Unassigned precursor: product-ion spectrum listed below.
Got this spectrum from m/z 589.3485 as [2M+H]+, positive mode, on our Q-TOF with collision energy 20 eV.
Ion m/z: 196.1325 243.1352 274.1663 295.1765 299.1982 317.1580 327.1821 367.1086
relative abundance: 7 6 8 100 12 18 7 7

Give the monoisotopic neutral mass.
294.1692
m/z 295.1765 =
C14H23N4O3+
Give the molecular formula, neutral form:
C14H22N4O3
double_bond_equivalents:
6
What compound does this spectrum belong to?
2-(cyclopropylmethoxy)-1-{3-hydroxy-3-[(1H-1,2,3-triazol-1-yl)methyl]piperidin-1-yl}ethan-1-one
Candidate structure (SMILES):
O=C(COCC1CC1)N1CCCC(O)(Cn2ccnn2)C1
